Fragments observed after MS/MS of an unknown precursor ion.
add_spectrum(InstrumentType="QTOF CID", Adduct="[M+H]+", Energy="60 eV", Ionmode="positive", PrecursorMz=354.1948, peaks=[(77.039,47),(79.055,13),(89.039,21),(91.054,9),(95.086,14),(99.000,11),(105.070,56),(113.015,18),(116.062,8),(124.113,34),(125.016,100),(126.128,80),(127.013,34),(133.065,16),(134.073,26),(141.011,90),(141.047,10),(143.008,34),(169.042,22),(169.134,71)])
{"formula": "C18H28ClN3O2", "smiles": "CCOc1cc(Cl)ccc1CNC(=O)NCC1CCCCN(C)C1"}
